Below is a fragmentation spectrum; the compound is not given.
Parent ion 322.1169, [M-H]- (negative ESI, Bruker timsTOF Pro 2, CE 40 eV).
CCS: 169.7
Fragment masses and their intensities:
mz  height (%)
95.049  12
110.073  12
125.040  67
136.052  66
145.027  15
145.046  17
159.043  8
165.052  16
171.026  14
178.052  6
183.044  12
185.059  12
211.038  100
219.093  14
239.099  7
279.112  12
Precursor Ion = C16H15F3N3O-
Formula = C16H16F3N3O
Rdbe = 9
Groups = amide; benzene ring; pyrazole; trifluoromethyl
Name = N-(3,5-dimethyl-1H-pyrazol-4-yl)-2-[2-(trifluoromethyl)phenyl]cyclopropane-1-carboxamide
Smiles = Cc1n[nH]c(C)c1NC(=O)C1CC1c1ccccc1C(F)(F)F
